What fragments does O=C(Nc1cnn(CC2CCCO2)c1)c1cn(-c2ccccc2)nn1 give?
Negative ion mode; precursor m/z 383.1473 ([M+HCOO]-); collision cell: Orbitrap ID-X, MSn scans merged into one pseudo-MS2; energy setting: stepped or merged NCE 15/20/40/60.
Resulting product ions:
small peaks, <5% at m/z 190.098; 147.057 [C8H7N2O-]; 148.060.
mid-size peaks, 5-30% at m/z 337.142 [C17H17N6O2-]; 116.050 [C8H6N-]; 309.135.
big peaks, >30% at m/z 44.998.
